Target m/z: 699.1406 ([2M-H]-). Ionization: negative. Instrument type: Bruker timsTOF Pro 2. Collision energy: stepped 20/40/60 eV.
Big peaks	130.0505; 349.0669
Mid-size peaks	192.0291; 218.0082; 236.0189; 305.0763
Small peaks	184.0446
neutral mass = 350.0737
formula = C16H15FN2O4S
precursor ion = C32H29F2N4O8S2-
rdbe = 10
smiles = O=C(O)C1COCCN1C(=O)Cc1csc(-c2cccc(F)c2)n1
name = 4-{2-[2-(3-fluorophenyl)-1,3-thiazol-4-yl]acetyl}morpholine-3-carboxylic acid
